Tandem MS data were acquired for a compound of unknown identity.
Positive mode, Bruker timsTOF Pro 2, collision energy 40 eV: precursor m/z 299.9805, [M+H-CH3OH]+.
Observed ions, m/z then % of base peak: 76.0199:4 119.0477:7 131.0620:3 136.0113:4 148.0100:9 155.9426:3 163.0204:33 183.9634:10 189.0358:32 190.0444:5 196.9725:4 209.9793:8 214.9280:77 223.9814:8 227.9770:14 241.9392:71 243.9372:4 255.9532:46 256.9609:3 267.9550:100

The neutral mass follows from [M+H-CH3OH]+ as 299.9805 + 31.0189 = 330.9994 Da.
The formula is C11H14BrN3O2S (+1.3 ppm, RDBE 6).
Peak-by-peak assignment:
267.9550 C9H7BrN3S+, loss of methanol (CH4O)
255.9532 C8H7BrN3S+, loss of C2H4O
241.9392 C7H5BrN3S+, loss of C3H6O
190.0444 C9H8N3S+, loss of CH3BrO
189.0358 C9H7N3S+, loss of CH4BrO
148.0100 C7H4N2S+, loss of C3H7BrNO
Confirmed: Brc1cc2nc(SCC(OC)OC)[nH]c2nc1C (C11H14BrN3O2S).
